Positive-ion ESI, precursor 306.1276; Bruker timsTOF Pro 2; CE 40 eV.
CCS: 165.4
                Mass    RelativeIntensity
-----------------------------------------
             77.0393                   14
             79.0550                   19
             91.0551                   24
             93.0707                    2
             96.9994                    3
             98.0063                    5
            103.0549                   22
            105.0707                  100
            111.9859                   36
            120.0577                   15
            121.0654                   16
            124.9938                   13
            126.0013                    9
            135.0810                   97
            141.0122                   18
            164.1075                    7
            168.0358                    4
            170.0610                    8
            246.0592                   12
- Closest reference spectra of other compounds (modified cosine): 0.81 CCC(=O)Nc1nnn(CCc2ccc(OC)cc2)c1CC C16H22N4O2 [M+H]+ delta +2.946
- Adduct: [M+H]+
- What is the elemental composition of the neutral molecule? C15H19N3O2S
- Structure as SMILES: COc1ccccc1CCN(C)C(=O)c1csc(CN)n1
